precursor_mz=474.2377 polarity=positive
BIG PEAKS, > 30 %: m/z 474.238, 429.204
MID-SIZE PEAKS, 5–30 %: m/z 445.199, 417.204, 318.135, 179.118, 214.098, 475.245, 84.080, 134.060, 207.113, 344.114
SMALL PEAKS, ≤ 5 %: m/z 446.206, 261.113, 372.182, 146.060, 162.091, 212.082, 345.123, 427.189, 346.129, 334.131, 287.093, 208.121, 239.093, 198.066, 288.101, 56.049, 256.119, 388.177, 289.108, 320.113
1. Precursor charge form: [M]+
2. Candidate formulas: C34H34S (+0.3 ppm), C26H30N6O3 (+0.7 ppm), C21H33F3N6OS (-1.3 ppm), C20H40F2N2O4S2 (-3.2 ppm), C16H37ClFN8O3P (-3.4 ppm); 92 CHNOPSFCl formulas within 5 ppm
3. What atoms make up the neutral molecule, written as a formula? C26H30N6O3
4. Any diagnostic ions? 84.080 = tetrahydropyridinium (piperidine type)
5. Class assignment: Piperidines / Phenylpiperidines
6. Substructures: lactam, alcohol, aniline nitrogen, benzene ring, piperidine, pyrimidine
7. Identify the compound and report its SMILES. c12cnc(Nc3ccc(N4CCC(O)CC4)cc3OCC)nc1N(C)c1ccccc1C(=O)N2C
8. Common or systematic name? XMD8-92
9. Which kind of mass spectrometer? Orbitrap ID-X
10. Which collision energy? stepped or merged NCE 20/45/60
